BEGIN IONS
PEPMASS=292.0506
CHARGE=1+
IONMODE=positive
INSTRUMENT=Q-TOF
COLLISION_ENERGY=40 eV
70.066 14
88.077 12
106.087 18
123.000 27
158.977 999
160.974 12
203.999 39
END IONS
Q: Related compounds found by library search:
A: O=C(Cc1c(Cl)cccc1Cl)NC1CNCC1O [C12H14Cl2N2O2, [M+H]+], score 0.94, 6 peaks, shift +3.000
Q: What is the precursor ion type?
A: [M+H]+
Q: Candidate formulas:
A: C7H12ClF2N3O5 (-0.1 ppm), C12H15Cl2NO3 (+1.5 ppm), C11H9N5O3S (+2.5 ppm), C8H7F2N5O5 (+6.2 ppm), C6H9F4N5O2S (+6.9 ppm); 48 CHNOPSFCl formulas within 10 ppm
Q: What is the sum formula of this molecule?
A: C12H15Cl2NO3
Q: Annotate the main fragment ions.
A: 203.999 C8H8Cl2NO+, 158.977 C7H5Cl2+
Q: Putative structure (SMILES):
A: CC(CO)(CO)NC(=O)Cc1cccc(Cl)c1Cl
